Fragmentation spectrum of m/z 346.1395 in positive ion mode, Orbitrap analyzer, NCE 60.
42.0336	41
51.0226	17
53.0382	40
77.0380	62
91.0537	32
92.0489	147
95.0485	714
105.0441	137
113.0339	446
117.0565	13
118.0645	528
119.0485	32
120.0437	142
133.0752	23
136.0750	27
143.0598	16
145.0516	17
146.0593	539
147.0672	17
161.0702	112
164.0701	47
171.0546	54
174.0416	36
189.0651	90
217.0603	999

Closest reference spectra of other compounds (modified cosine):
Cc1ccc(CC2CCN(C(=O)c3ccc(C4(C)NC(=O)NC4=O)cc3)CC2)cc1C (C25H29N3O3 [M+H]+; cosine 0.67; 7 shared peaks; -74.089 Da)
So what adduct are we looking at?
[M+H]+
Candidate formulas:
C17H19N3O5 (-0.7 ppm), C14H23ClF3NO3 (+1.1 ppm), C11H25Cl2N5O3 (-3.5 ppm); 31 CHNOPSFCl formulas within 5 ppm
Assigned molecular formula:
C17H19N3O5
Which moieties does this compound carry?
amide; imide; urea; benzene ring; morpholine
What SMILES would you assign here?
CC1(c2cccc(C(=O)N3CC4COCC(C3)O4)c2)NC(=O)NC1=O
